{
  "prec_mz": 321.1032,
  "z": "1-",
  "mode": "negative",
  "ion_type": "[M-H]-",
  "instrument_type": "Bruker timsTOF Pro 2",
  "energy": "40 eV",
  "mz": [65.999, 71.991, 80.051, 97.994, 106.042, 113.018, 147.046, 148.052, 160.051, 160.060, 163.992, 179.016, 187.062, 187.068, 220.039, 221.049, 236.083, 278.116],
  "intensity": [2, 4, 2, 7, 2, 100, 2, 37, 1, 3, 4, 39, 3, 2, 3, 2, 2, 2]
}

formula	C14H18N4O3S
smiles	Cc1cc(C(=O)NCc2nc(C(=O)O)cs2)nn1C(C)(C)C
name	2-{[(1-tert-butyl-5-methyl-1H-pyrazol-3-yl)formamido]methyl}-1,3-thiazole-4-carboxylic acid
